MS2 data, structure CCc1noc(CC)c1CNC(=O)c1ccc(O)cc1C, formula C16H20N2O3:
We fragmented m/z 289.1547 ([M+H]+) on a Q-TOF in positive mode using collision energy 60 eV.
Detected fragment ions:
- intense: 77.0397 [C6H5+], 107.0500 [C7H7O+], 135.0453 [C8H7O2+]
- moderate: 79.0551 [C6H7+], 80.0506 [C5H6N+], 81.0584 [C5H7N+], 82.0660 [C5H8N+], 91.0552 [C7H7+], 94.0661 [C6H8N+], 109.0655 [C7H9O+], 134.0605 [C8H8NO+]
Ion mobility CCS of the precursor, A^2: 172.2
